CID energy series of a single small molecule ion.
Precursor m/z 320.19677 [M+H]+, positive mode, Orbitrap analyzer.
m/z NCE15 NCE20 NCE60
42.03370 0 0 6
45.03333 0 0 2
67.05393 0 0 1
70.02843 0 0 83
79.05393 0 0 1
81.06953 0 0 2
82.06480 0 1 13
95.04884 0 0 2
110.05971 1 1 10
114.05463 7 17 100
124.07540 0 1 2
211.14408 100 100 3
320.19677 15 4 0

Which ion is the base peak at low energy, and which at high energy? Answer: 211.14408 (C11H19N2O2+) and 114.05463 (C5H8NO2+), respectively.
Annotate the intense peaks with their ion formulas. 211.14408 C11H19N2O2+; 114.05463 C5H8NO2+; 82.06480 C5H8N+; 70.02843 C3H4NO+
Molecular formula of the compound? C17H25N3O3
Enter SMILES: Cc1cnccc1OCC1CCN(C(=O)N2CCOCC2)CC1
